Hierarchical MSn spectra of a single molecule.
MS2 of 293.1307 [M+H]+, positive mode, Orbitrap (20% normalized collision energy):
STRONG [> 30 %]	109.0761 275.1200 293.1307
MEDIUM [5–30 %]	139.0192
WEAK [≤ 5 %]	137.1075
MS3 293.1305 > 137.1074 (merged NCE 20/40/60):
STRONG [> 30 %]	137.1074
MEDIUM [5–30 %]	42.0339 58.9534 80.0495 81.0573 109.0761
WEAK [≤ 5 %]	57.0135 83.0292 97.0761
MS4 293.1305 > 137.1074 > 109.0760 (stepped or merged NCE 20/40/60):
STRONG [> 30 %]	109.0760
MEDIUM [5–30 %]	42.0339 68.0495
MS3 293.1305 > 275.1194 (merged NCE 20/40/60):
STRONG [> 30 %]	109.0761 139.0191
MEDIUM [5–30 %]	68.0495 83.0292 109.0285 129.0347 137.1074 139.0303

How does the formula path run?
C15H18FN2O3+ -(C7H5FO3)-> C8H13N2+ -(C2H4)-> C6H9N2+
C15H18FN2O3+ -(H2O)-> C15H16FN2O2+
{"formula": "C15H17FN2O3", "smiles": "Cc1n[nH]c(C)c1CCCOc1cc(C(=O)O)ccc1F", "name": "Acoramidis"}
